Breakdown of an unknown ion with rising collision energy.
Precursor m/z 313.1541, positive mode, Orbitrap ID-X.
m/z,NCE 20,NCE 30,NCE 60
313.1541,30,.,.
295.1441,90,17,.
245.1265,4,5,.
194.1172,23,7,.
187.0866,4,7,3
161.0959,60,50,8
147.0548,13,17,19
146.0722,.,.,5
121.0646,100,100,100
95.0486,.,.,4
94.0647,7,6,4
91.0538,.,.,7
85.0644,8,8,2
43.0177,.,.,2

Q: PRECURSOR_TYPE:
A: [M+H]+
Q: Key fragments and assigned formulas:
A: 295.1441 C18H19N2O2+; 194.1172 C11H16NO2+; 161.0959 C11H13O+; 147.0548 C8H7N2O+; 121.0646 C8H9O+
Q: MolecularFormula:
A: C18H20N2O3
Q: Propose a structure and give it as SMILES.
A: COc1ccc(CC(C)(O)CNc2nc3ccccc3o2)cc1
